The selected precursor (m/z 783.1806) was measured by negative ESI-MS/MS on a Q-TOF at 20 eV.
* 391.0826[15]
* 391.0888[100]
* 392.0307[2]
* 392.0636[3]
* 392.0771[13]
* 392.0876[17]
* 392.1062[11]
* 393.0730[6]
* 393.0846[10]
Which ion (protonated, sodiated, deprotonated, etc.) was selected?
[2M-H]-
So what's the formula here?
C20H16N4O3S
Write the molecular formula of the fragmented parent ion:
C40H31N8O6S2-
